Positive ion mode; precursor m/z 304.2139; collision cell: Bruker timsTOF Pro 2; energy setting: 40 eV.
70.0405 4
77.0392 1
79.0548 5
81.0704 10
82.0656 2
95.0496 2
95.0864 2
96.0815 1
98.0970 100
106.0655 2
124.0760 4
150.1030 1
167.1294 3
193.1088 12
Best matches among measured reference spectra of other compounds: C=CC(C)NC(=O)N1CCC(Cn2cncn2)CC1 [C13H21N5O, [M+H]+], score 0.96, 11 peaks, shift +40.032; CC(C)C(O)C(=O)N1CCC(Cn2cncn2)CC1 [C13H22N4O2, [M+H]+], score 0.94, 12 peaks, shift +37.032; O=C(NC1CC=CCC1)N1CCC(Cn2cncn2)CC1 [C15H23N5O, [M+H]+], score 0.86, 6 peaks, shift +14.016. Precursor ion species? [M+H]+. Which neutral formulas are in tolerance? C16H25N5O (+2.4 ppm), C16H33NS2 (+3.9 ppm), C11H25F4N5 (+6.6 ppm); 8 CHNOPSFCl formulas within 10 ppm. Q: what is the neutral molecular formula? C16H25N5O. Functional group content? urea, piperidine. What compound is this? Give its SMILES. C1C=CCCC1CNC(=O)N1CCC(Cn2cncn2)CC1.
